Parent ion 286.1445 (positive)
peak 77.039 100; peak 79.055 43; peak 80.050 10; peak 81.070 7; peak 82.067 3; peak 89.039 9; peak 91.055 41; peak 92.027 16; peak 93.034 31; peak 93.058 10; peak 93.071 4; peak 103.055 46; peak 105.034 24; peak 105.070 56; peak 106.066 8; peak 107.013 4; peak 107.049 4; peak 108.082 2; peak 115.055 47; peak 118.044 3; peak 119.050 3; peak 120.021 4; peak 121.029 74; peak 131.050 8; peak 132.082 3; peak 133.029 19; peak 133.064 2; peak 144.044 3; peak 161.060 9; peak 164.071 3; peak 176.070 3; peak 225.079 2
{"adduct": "[M+H]+", "candidate_formulas": "C10H25ClN3O2P (-0.2 ppm), C17H19NO3 (+2.6 ppm), C15H21F2NS (+3.3 ppm), C8H24N5O2PS (-5.6 ppm), C15H16FN5 (-6.1 ppm); 23 CHNOPSFCl formulas within 10 ppm", "formula": "C17H19NO3", "fragments": "121.029 C7H5O2+; 105.070 C8H9+; 77.039 C6H5+", "groups": "amide; alcohol; benzene ring; piperidine; alkyne", "name": "4-ethynyl-1-[2-(prop-2-en-1-yloxy)benzoyl]piperidin-4-ol", "smiles": "C#CC1(O)CCN(C(=O)c2ccccc2OCC=C)CC1", "instrument": "Bruker timsTOF Pro 2", "collision_energy": "60 eV", "ccs": "165.4"}
